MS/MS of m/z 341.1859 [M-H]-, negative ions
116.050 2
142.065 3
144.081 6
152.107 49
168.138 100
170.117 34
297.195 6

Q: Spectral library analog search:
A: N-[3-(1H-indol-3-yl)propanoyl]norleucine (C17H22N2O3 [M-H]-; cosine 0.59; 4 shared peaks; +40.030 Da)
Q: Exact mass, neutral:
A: 342.1943
Q: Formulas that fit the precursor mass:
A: C20H26N2O3 (-3.4 ppm), C13H31N2O6P (+3.5 ppm), C16H22N8O (+4.4 ppm); 18 CHNOPSFCl formulas within 5 ppm
Q: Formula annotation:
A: C20H26N2O3
Q: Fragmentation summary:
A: 297.195 C19H25N2O-; 170.117 C9H16NO2-; 168.138 C10H18NO-; 152.107 C9H14NO-; 144.081 C10H10N-; 142.065 C10H8N-
Q: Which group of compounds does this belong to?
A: Carboxylic acids and derivatives / Amino acids, peptides, and analogues
Q: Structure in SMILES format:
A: C1CCC(CNC(=O)CCc2c[nH]c3ccccc23)(CC(=O)O)CC1
Q: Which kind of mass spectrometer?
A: Orbitrap ID-X
Q: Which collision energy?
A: 45% (normalized)
